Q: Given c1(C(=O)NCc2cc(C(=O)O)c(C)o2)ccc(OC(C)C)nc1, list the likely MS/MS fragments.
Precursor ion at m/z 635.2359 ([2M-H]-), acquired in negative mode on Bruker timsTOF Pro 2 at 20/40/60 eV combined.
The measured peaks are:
179.0824|5 "C9H11N2O2-"; 186.0797|2 "C11H10N2O-"; 201.0312|17; 213.0667|7 "C12H9N2O2-"; 215.0466|3 "C11H7N2O3-"; 217.0987|3 "C12H13N2O2-"; 231.0786|15 "C12H11N2O3-"; 273.1250|22 "C15H17N2O3-"; 317.1156|100 "C16H17N2O5-"
